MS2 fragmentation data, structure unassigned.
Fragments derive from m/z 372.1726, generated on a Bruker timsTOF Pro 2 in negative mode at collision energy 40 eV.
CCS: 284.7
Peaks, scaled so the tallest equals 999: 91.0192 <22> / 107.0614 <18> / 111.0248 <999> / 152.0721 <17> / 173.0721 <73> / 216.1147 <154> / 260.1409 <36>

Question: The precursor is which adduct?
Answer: [M-H]-
Question: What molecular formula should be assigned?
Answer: C20H24FN3O3
Question: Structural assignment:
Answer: CC1Cc2c(C(=O)N3CCC(Oc4ccccc4F)CC3)n[nH]c2C(C)O1
